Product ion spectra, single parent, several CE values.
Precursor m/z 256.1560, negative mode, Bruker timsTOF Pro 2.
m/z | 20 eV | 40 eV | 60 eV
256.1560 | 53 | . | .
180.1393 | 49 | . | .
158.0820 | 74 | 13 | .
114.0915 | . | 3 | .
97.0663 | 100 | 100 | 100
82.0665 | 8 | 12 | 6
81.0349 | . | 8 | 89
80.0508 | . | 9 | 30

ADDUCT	[M-H]-
FRAGMENTS	180.1393 C11H18NO-; 158.0820 C7H12NO3-; 97.0663 C6H9O-; 82.0665 C5H8N-; 81.0349 C5H5O-; 80.0508 C5H6N-
FORMULA	C13H23NO4
SMILES	O=C(CC(C)(C)C)N1CCCC1(COC)C(=O)O
